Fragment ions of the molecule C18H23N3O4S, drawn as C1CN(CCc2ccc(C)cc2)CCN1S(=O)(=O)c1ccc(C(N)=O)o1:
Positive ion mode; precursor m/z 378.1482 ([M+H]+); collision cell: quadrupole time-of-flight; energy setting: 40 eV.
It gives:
+ up to 5%: 124.0405 / 272.0710 / 103.0550 [C8H7+]
++ 5 to 30%: 91.0554 [C7H7+] / 117.0711 [C9H9+] / 99.0927 [C5H11N2+]
+++ over 30%: 119.0863 [C9H11+]
